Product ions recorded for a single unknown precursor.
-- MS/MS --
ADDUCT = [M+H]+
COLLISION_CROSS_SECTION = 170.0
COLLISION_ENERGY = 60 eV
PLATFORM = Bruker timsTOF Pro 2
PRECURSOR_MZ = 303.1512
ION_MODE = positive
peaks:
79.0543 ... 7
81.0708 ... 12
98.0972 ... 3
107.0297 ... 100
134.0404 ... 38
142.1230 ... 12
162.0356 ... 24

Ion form [M+H]+; neutral M computed as 303.1512 - 1.0073 = 302.1439.
Taking C17H19FN2O2 from the 32 candidates at 10 ppm (+2.9 ppm error, RDBE 9).
Annotated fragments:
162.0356 C9H5FNO+, loss of C8H15NO
142.1230 C8H16NO+, loss of C9H4FNO
134.0404 C8H5FN+, loss of C9H15NO2
81.0708 C6H9+, loss of C11H11FN2O2
79.0543 C6H7+, loss of C11H13FN2O2
Bond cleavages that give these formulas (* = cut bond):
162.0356 *C(=O)c1cc2c(F)cccc2[nH]1
142.1230 *N1CCOC2CCCCC21
134.0404 *c1cc2c(F)cccc2[nH]1
81.0708 *C1CCCCC1*
Pretty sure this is C(=O)(c1cc2c(F)cccc2[nH]1)N1CCOC2CCCCC21 - formula checks out as C17H19FN2O2.
